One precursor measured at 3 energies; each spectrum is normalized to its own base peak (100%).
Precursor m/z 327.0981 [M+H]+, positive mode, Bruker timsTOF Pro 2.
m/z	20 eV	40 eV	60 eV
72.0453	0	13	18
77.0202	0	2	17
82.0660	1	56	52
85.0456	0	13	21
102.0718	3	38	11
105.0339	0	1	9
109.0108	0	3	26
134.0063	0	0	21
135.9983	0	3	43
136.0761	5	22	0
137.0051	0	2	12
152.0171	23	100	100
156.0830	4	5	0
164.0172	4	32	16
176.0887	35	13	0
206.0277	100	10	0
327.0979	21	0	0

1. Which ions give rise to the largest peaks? 206.0277 C10H8NO2S+, 176.0887 C8H12F2NO+, 136.0761 C8H10NO+, 134.0063 C7H4NS+, 102.0718 C5H9FN+, 85.0456 C5H6F+, 82.0660 C5H8N+, 77.0202 C3H3F2+
2. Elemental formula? C15H16F2N2O2S
3. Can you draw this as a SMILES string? CC1(NC(=O)CCn2sc3ccccc3c2=O)CC(F)(F)C1
